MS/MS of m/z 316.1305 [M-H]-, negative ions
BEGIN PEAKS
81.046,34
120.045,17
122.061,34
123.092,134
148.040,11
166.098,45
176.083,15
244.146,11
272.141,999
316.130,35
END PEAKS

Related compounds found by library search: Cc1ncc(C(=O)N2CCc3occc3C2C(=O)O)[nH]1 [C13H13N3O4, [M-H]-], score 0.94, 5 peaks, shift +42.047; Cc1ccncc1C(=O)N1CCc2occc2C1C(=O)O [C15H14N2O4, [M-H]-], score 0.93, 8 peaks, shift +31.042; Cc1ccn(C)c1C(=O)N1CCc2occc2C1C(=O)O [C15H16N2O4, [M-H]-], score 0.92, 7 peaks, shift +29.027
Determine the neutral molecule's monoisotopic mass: 317.1376
Identify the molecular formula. C16H19N3O4
Neutral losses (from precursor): CO2 (carbon dioxide) to 272.141
double_bond_equivalents: 9
Can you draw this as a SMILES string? CCCn1ncc(C(=O)N2CCc3occc3C2C(=O)O)c1C
Which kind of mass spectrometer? Bruker timsTOF Pro 2
CE: 20/40/60 eV combined
Collision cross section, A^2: 185.9
